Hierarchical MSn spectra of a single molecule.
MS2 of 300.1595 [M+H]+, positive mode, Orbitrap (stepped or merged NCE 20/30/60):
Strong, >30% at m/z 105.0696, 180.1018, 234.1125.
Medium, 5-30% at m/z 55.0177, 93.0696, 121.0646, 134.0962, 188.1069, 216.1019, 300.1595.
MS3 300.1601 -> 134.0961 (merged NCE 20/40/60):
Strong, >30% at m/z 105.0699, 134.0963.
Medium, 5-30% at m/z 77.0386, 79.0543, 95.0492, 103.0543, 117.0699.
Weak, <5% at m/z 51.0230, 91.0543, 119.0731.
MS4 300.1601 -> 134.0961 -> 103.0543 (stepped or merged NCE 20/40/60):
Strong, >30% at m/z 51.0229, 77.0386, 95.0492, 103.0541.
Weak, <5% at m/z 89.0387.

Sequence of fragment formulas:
C18H22NO3+ -(C9H10O3)-> C9H12N+ -(CH5N)-> C8H7+
1. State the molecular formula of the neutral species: C18H21NO3
2. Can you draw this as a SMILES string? C(Cc1ccccc1)N(CC(=O)O)C(=O)C1CC2C=CC1C2
